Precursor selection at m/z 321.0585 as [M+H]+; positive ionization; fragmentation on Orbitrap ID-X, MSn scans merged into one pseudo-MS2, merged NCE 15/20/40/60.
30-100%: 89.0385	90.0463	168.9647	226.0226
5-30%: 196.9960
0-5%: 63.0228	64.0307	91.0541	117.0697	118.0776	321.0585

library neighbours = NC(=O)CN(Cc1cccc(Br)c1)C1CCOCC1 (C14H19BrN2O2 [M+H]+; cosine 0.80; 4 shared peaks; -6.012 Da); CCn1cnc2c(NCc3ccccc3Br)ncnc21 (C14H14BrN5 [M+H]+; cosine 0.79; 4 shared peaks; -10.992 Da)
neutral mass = 320.0524
formula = C15H17BrN2O
precursor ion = C15H18BrN2O+
fragments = 226.0226 C10H13BrN+, 196.9960 C9H10Br+, 168.9647 C7H6Br+, 90.0463 C7H6+, 89.0385 C7H5+
smiles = CC(CNCc1ccc(Br)cc1)Oc1ccccn1
